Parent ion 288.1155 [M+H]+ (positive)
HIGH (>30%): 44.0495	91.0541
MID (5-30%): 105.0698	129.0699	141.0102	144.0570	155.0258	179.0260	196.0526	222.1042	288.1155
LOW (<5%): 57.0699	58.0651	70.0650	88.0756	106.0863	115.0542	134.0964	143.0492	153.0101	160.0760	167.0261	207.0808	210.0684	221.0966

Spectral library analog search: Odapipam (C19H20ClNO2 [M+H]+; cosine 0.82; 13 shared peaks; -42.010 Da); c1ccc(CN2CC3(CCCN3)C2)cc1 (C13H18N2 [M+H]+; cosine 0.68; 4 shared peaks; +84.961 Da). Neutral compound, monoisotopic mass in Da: 287.1077. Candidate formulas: C9H20Cl2FN5 (+0.9 ppm), C17H18ClNO (+1.9 ppm), C14H19ClFNO2 (-2.1 ppm), C9H16F3N3O4 (-3.7 ppm); 16 CHNOPSFCl formulas within 5 ppm. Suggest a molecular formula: C17H18ClNO. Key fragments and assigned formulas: 179.0260 C10H8ClO+, 155.0258 C8H8ClO+, 105.0698 C8H9+, 91.0541 C7H7+, 44.0495 C2H6N+. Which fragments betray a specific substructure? 91.0541 = benzyl/tropylium. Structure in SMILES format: CN1CCc2cc(Cl)c(O)cc2C(c2ccccc2)C1. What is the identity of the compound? UNII-UGT5535REQ. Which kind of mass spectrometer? Orbitrap ID-X. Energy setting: NCE 45%.
